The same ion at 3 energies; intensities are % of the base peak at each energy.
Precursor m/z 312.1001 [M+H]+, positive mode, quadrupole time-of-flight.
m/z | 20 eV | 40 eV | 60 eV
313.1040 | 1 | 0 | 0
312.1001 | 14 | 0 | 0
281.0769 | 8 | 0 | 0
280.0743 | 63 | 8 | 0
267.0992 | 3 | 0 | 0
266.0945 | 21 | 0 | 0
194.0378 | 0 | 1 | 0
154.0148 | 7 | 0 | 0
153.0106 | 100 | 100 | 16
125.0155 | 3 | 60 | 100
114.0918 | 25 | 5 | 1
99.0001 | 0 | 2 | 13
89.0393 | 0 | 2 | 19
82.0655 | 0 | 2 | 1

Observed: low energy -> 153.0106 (C8H6ClO+) base peak; high energy -> 125.0155 (C7H6Cl+) base peak.
formula	C15H18ClNO4
smiles	COCC1(C(=O)O)CCCN1C(=O)c1cc(Cl)ccc1C
